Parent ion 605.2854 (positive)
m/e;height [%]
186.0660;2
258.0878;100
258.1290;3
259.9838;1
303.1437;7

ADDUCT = [2M+H]+
NEUTRAL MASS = 302.1379
FORMULA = C15H18N4O3
FRAGMENTS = 303.1437 C15H19N4O3+; 258.0878 C13H12N3O3+
RDBE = 9
SMILES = CN(C)Cc1ccc(-c2noc(C3CCOC(=O)N3)n2)cc1
INSTRUMENT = Bruker timsTOF Pro 2
COLLISION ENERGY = 60 eV
CCS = 237.2
